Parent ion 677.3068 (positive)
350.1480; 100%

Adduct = [2M+Na]+
Neutral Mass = 327.1583
Formula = C18H21N3O3
Fragments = 350.1480 C18H21N3NaO3+
Instrument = Bruker timsTOF Pro 2
Collision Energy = 40 eV
Ccs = 262.3
